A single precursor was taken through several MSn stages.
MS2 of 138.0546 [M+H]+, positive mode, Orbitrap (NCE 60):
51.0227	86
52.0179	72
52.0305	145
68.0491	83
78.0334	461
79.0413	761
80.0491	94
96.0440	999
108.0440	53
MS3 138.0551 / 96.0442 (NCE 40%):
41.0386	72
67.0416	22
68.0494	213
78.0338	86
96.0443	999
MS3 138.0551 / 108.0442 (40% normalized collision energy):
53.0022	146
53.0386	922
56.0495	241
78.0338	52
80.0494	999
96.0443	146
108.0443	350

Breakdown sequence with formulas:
C7H8NO2+, minus C2H2O gives C5H6NO+
C7H8NO2+, minus CH2O gives C6H6NO+
1. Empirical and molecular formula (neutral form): C7H7NO2
2. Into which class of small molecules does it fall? Pyridines and derivatives / Pyridinecarboxylic acids and derivatives
3. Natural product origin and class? Alkaloids > Nicotinic acid alkaloids
4. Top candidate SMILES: COC(=O)c1cccnc1
5. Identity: Methyl nicotinate
6. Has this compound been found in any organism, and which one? Annona muricata
